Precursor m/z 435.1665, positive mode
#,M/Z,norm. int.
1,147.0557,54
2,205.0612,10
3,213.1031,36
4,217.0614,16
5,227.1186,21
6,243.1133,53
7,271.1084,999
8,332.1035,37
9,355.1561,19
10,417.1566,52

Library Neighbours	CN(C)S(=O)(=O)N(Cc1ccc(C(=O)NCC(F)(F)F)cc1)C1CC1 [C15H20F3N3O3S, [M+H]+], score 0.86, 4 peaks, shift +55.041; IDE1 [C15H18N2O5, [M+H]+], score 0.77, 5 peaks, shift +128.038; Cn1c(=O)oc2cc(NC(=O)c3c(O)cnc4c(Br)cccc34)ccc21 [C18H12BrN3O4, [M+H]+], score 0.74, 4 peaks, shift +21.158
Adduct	[M+H]+
Neutral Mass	434.1590
Formula	C23H22N4O5
Groups	carboxylic acid, lactam, alcohol, secondary amine, benzene ring, pyrimidine
Smiles	CC1(C)NC2N(C1=O)c1ccccc1C2(O)CC(C(=O)O)n1cnc2ccccc2c1=O
Name	Tryptoquivaline Q
Instrument	Orbitrap ID-X
Collision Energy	NCE 20%
